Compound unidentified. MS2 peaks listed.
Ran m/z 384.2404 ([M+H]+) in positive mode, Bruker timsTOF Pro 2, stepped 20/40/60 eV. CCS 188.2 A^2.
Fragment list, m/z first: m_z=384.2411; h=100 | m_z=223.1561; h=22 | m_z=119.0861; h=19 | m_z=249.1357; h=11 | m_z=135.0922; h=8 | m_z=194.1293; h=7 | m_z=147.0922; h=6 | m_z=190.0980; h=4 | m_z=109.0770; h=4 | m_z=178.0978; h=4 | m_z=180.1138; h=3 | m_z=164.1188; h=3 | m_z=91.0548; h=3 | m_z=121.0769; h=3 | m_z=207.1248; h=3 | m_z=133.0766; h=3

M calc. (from [M+H]+): 384.2404 - 1.0073 = 383.2331 Da
Candidate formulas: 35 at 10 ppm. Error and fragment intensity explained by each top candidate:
C18H30FN5O3 -0.4 ppm, 93%
C21H29N5O2 +2.6 ppm, 93%
C18H33N5O2S -6.2 ppm, 93%
Candidate C21H29N5O2 preferred (+2.6 ppm, RDBE 10); candidates such as C18H30FN5O3 achieve the same coverage only with more heteroatom kinds.
Explained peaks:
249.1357 C12H17N4O2+, loss of C9H13N
223.1561 C11H19N4O+, loss of C10H11NO
194.1293 C10H16N3O+, loss of C11H14N2O
135.0922 C8H11N2+, loss of C13H19N3O2
119.0861 C9H11+, loss of C12H19N5O2
Observed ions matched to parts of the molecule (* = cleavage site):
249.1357 *C(=O)N1CC(CNC(C)=O)C(c2cncn2C)C1
223.1561 *N1CC(CNC(C)=O)C(c2cncn2C)C1
119.0861 *Cc1cccc(CC)c1
These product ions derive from c1(CC)cccc(CNC(=O)N2CC(CNC(C)=O)C(c3cncn3C)C2)c1, molecular formula C21H29N5O2.
